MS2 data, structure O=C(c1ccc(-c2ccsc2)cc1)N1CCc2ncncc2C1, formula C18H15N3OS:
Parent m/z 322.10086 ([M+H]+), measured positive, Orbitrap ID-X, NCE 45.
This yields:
M/Z | 107.05994 | 115.05390 | 119.06002 | 134.07089 | 159.02591 | 162.06586 | 187.02087
I | 0.14 | 0.03 | 0.02 | 0.02 | 0.03 | 0.14 | 1.00
